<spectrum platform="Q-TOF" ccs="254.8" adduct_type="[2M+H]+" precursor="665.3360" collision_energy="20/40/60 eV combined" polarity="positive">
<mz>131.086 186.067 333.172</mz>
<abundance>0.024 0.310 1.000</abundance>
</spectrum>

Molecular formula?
C20H20N4O
What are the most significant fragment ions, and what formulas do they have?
333.172 C20H21N4O+, 186.067 C10H8N3O+
Connectivity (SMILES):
Cc1c(C(=O)N2Cc3ccccc3CC2C)cnn1-c1ccccn1
